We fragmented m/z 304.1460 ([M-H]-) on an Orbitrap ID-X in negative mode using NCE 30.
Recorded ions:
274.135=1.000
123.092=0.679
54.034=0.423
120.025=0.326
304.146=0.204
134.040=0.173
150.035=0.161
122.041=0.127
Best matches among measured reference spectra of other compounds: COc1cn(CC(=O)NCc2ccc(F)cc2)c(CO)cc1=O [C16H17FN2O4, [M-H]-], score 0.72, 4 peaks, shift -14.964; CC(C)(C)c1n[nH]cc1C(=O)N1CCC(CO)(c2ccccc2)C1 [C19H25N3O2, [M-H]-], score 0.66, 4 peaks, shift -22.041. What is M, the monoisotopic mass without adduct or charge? 305.1540. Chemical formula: C16H20FN3O2. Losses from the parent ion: CH2O (formaldehyde) to 274.135. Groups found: amide, alcohol, benzene ring, pyrazole, aryl fluoride. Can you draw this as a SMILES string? CC(C)c1cc(C(=O)NC(CO)c2ccc(F)cc2)n(C)n1.
